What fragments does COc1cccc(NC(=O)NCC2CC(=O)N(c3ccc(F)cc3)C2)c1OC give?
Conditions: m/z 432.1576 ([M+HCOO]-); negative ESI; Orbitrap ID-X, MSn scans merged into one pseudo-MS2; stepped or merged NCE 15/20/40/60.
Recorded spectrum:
• 40.0191, int 4
• 41.9984, int 52
• 44.0141, int 4
• 44.9977, int 21
• 66.0348, int 5
• 82.0299, int 3
• 94.0299, int 31
• 96.0456, int 5
• 110.0412, int 18
• 122.0247, int 78
• 137.0479, int 100
• 150.0725, int 64
• 152.0712, int 25
• 207.0935, int 82
• 233.0722, int 38
• 386.1514, int 49
